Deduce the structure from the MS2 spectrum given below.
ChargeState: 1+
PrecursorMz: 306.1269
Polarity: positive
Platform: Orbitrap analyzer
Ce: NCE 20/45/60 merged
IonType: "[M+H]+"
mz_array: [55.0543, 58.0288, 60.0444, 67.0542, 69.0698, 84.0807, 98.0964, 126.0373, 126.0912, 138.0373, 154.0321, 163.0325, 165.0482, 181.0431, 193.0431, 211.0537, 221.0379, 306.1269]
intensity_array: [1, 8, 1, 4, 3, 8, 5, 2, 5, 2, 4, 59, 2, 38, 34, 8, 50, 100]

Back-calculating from [M+H]+, 306.1269 - 1.0073 yields a neutral mass of 305.1196 Da.
Q: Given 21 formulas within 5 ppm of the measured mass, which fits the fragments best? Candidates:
C15H19N3O2S -0.6 ppm, 100%
C9H18F3N3O5 -0.8 ppm, 72%
C8H16FN9OS +4.5 ppm, 75%
In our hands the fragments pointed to C15H19N3O2S: -0.6 ppm, RDBE 8.
Main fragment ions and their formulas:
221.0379 C10H9N2O2S+, loss of C5H11N
193.0431 C9H9N2OS+, loss of C6H11NO
181.0431 C8H9N2OS+, loss of C7H11NO
163.0325 C8H7N2S+, loss of C7H13NO2
84.0807 C5H10N+, loss of C10H10N2O2S
Annotated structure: N-cyclopentyl-2-(5,6-dimethyl-4-oxothieno[2,3-d]pyrimidin-3(4H)-yl)acetamide (C15H19N3O2S), Cc1sc2ncn(CC(=O)NC3CCCC3)c(=O)c2c1C
